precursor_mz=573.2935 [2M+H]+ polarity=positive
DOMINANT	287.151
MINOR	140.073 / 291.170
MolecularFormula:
C15H18N4O2
RDBE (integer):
9
Resolved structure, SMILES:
Cc1n[nH]c2cc(NC(=O)CC3CCN(C)C3=O)ccc12
Instrument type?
Bruker timsTOF Pro 2
CE:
20 eV
Collision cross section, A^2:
235.4
